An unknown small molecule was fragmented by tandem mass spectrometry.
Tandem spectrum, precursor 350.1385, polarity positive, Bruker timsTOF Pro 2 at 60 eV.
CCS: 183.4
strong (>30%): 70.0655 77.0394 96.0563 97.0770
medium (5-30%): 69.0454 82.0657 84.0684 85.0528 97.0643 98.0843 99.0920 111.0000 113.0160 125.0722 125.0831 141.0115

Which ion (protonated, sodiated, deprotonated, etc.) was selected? [M+H]+. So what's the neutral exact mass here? 349.1306. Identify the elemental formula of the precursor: C16H21ClN5O2+. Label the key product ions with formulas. 96.0563 C4H6N3+; 77.0394 C6H5+; 70.0655 C4H8N+. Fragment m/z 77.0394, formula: C6H5+. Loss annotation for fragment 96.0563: C12H15ClN2O2. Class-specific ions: 77.0394 = phenyl. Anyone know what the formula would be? C16H20ClN5O2. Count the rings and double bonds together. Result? 9. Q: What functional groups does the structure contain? amide; tertiary amine; benzene ring; piperazine; aryl chloride. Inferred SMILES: Cc1nc(CN2CCN(C(=O)COc3ccccc3Cl)CC2)n[nH]1.
